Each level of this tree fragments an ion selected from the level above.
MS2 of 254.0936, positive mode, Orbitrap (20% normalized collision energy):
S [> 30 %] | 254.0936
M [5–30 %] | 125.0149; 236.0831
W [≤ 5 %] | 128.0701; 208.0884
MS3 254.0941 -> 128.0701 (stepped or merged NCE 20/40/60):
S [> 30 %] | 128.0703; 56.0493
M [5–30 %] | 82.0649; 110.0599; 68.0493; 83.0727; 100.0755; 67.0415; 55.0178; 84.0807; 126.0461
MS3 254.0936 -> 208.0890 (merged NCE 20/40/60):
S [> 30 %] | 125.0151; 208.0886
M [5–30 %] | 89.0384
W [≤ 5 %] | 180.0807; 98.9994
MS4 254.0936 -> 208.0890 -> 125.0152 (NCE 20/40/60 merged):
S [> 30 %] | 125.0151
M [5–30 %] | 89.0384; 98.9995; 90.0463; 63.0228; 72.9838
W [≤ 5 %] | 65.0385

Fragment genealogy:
C13H17ClNO2+ -(C7H7Cl)-> C6H10NO2+
C13H17ClNO2+ -(CH2O2)-> C12H15ClN+ -(C5H9N)-> C7H6Cl+
{"adduct": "[M+H]+", "formula": "C13H16ClNO2", "smiles": "O=C(O)C1CCCN(Cc2ccccc2Cl)C1"}
